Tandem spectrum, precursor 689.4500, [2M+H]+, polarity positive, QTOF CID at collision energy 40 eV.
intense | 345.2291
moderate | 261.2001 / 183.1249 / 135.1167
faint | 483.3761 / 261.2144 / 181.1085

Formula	C19H28N4O2
Fragments	345.2291 C19H29N4O2+, 183.1249 C8H15N4O+, 135.1167 C10H15+
Groups	amide; tertiary amine; piperazine
Smiles	Cc1nc(CN2CCN(C(=O)C3C4CC5CC(C4)CC3C5)CC2)no1
